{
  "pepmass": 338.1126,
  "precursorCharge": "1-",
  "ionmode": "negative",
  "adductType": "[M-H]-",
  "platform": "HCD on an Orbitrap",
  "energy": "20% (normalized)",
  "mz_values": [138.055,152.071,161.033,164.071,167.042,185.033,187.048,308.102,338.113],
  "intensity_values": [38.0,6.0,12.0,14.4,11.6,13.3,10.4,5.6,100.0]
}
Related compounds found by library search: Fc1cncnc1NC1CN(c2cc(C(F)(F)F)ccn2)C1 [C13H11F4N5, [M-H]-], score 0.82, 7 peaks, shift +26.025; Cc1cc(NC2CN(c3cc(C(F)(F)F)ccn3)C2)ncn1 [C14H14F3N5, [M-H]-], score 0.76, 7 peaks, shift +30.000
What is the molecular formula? C16H16F3N3O2
Write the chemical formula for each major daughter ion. 185.033 C8H4F3N2-; 167.042 C8H5F2N2-; 164.071 C9H10NO2-; 161.033 C6H4F3N2-; 138.055 C7H8NO2-
Which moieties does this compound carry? amide, pyridine, furan, trifluoromethyl
Can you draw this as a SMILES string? Cc1cc(C(=O)NC2CN(c3cc(C(F)(F)F)ccn3)C2)c(C)o1
